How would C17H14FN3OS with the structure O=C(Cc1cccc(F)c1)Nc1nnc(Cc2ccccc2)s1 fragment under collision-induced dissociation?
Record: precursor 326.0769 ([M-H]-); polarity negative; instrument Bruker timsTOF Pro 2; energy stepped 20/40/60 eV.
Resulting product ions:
109.045:0.25 / 135.025:0.26 / 177.047:0.39 / 190.044:0.50 / 326.077:1.00
Collision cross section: 183.4
